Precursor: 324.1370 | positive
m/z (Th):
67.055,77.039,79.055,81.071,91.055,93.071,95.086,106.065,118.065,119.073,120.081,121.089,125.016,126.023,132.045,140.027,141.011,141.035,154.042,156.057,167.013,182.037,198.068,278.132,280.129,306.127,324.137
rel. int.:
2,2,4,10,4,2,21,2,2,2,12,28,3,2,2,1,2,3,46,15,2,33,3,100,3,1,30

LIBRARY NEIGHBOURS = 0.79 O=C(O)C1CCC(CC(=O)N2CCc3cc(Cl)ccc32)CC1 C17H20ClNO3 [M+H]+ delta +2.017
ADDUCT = [M+H]+
FORMULA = C17H22ClNO3
PRECURSOR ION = C17H23ClNO3+
FRAGMENTS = 278.132 C16H21ClNO+, 182.037 C9H9ClNO+, 156.057 C8H11ClN+, 154.042 C8H9ClN+, 121.089 C8H11N+, 120.081 C8H10N+, 95.086 C7H11+, 81.071 C6H9+
NEUTRAL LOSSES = CH2O2 (formic acid (or H2O + CO)) to 278.132
SMILES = Cc1ccc(N(C)C(=O)CC2CCC(C(=O)O)CC2)cc1Cl
INSTRUMENT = Bruker timsTOF Pro 2
COLLISION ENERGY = stepped 20/40/60 eV
CCS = 182.4
